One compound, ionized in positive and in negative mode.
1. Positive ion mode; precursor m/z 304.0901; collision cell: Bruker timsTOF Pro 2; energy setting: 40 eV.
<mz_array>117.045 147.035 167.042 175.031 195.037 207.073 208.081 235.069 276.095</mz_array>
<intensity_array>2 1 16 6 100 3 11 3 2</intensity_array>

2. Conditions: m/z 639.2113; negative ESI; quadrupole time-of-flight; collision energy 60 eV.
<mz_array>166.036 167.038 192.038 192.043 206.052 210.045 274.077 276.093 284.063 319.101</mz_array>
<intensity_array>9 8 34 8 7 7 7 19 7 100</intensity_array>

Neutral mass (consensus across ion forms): 320.1094 from 304.0901 as [M+H-NH3]+; 320.1093 from 639.2113 as [2M-H]-
Formula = C15H14F2N4O2
Fragments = from the [M+H-NH3]+ precursor, 195.037 C9H5F2N2O+; 167.042 C8H5F2N2+
Smiles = n1c(C(F)F)[nH]c2ccc(C(=O)N3CC4CC3(C(N)=O)C4)cc12
